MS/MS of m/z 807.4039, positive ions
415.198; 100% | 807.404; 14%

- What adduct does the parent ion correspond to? [2M+Na]+
- Anyone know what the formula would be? C20H24N8O
- Formula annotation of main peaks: 415.198 C20H24N8NaO+
- Instrument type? Bruker timsTOF Pro 2
- CE: stepped 20/40/60 eV
- Collision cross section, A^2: 276.0
